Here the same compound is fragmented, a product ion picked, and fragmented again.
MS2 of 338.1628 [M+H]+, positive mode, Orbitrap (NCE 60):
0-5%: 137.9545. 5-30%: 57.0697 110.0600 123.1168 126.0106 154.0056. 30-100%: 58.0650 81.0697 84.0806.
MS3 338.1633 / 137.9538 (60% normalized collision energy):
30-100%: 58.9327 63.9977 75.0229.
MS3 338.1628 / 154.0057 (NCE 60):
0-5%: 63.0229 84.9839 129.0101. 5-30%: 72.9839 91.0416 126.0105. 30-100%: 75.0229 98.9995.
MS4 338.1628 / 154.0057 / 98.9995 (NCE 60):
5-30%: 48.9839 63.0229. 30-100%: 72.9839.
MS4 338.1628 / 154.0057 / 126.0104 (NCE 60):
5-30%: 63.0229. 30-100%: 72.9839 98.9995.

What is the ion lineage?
C17H25ClN3O2+, minus C10H20N2O gives C7H5ClNO+, minus C2HNO gives C5H4Cl+
C17H25ClN3O2+, minus C10H20N2O gives C7H5ClNO+, minus CO gives C6H5ClN+
FORMULA	C17H24ClN3O2
CLASS	Amino acids, peptides, and analogues
SMILES	CC1(C)CC(NC(=O)C(=O)Nc2ccc(Cl)cc2)CC(C)(C)N1
